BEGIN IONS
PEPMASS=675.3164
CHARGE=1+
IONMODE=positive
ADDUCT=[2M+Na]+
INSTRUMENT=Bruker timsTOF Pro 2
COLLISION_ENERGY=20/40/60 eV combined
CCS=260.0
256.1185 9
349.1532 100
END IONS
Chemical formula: C19H22N2O3. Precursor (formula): C38H44N4NaO6+. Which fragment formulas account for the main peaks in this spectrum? 349.1532 C19H22N2NaO3+.
